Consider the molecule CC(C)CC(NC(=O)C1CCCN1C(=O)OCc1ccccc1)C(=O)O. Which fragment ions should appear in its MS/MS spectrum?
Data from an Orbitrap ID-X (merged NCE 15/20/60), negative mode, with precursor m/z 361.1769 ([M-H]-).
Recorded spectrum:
> 30 %:
139.0513 [C6H7N2O2-], 253.1184 [C12H17N2O4-]
5–30 %:
41.9982 [CNO-], 140.0716 [C7H10NO2-], 209.1293 [C11H17N2O2-], 361.1750 [C19H25N2O5-]
≤ 5 %:
82.0659 [C5H8N-], 112.0766 [C6H10NO-], 152.0591 [C7H8N2O2-]
